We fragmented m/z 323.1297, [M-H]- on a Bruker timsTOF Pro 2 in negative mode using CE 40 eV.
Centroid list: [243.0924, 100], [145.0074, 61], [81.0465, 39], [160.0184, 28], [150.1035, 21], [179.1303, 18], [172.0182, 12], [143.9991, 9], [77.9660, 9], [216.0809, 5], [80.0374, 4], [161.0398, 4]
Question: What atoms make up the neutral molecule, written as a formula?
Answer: C13H20N6O2S
Question: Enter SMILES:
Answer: Cn1cc(S(=O)(=O)N2CCC(NCc3cc[nH]n3)CC2)cn1
Question: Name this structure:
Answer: 1-[(1-methyl-1H-pyrazol-4-yl)sulfonyl]-N-[(1H-pyrazol-3-yl)methyl]piperidin-4-amine
